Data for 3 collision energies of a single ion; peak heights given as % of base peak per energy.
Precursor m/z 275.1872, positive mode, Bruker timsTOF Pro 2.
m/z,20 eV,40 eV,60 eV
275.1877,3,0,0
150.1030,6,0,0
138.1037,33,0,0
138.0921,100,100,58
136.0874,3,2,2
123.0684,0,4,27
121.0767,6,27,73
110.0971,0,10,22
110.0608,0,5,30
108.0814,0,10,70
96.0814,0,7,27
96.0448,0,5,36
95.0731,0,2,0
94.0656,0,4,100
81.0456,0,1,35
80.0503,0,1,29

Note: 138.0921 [C8H12NO+] is the top peak at low CE, replaced by 94.0656 [C6H8N+] once the energy is high.
ADDUCT	[M+H]+
FRAGMENTS	138.1037 C7H12N3+; 138.0921 C8H12NO+; 121.0767 C7H9N2+; 110.0971 C7H12N+; 110.0608 C6H8NO+; 108.0814 C7H10N+; 96.0814 C6H10N+; 96.0448 C5H6NO+
FORMULA	C15H22N4O
SMILES	Cc1nc(C(C)C)oc1CN1CCCC1c1ccn[nH]1
